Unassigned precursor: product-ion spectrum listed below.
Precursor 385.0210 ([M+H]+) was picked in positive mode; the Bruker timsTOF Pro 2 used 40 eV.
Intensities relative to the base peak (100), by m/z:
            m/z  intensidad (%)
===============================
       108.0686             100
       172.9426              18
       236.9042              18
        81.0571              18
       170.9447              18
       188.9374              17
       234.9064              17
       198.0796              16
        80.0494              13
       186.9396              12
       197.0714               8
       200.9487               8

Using [M+H]+, the arithmetic 385.0210 - 1.0073 gives 384.0137 Da for M.
The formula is C15H17BrN2O3S (-1.6 ppm, RDBE 8).
My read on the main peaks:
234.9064 C6H4BrO3S+, loss of C9H14N2
170.9447 C6H4BrO+, loss of C9H14N2O2S
108.0686 C6H8N2+, loss of C9H10BrO3S
80.0494 C5H6N+, loss of C10H12BrNO3S
Assign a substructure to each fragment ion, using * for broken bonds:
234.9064 *Oc1cc(S(*)(=O)=O)ccc1Br
170.9447 *Oc1cc(*)ccc1Br
108.0686 *Nc1cccc(C)n1
80.0494 *c1cccc(*)n1
The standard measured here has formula C15H17BrN2O3S and structure C(C)COc1cc(S(=O)(=O)Nc2cccc(C)n2)ccc1Br.
